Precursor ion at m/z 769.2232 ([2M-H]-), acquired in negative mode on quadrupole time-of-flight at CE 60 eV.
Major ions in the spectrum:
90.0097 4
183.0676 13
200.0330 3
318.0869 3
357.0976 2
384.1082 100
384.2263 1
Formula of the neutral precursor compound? C19H14F3N5O. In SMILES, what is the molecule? Cc1cc(NC(=O)c2ccc(-n3ncc(C#N)c3N)cc2)cc(C(F)(F)F)c1. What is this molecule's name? 4-(5-amino-4-cyano-1H-pyrazol-1-yl)-N-[3-methyl-5-(trifluoromethyl)phenyl]benzamide.
